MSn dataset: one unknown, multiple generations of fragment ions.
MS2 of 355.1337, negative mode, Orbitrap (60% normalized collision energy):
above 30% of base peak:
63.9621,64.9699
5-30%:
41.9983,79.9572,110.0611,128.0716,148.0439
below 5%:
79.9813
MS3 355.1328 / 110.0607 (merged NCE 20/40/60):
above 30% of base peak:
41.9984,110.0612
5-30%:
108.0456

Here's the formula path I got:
C16H23N2O5S-, minus C10H15NO4S gives C6H8NO-
Q: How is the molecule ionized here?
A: [M-H]-
Q: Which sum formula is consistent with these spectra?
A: C16H24N2O5S
Q: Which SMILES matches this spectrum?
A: COCCN(Cc1ccccc1)S(=O)(=O)N1CCC(C(=O)O)CC1
